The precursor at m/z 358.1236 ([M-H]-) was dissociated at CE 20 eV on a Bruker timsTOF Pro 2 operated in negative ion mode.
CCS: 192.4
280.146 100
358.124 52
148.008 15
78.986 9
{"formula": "C18H21N3O3S", "smiles": "CCn1c2ccccc2c2cc(NC(=O)CN(C)S(C)(=O)=O)ccc21", "name": "N-(9-ethyl-9H-carbazol-3-yl)-2-(N-methylmethanesulfonamido)acetamide"}
